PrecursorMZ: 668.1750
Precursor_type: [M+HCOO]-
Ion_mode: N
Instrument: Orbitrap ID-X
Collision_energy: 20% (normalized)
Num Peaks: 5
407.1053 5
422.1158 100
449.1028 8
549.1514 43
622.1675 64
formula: C29H27F2N7O5S
fragments: 622.1675 C29H26F2N7O5S-
class: N-phenylureas
smiles: CONC(=O)Nc1ccc(-c2sc3c(c2CN(C)C)c(=O)n(-c2ccc(OC)nn2)c(=O)n3Cc2c(F)cccc2F)cc1
name: Relugolix
